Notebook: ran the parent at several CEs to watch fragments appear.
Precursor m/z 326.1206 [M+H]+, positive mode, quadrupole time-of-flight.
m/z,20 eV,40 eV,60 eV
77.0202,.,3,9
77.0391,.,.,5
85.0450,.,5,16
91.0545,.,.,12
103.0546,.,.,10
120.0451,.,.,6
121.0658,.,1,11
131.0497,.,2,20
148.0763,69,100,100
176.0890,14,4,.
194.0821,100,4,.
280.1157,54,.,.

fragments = 280.1157 C15H16F2NO2+; 176.0890 C8H12F2NO+; 148.0763 C9H10NO+; 91.0545 C7H7+; 85.0450 C5H6F+
formula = C16H17F2NO4
smiles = c1cccc2c1OCCN(C(=O)CC1CC(F)(F)C1)C2C(=O)O
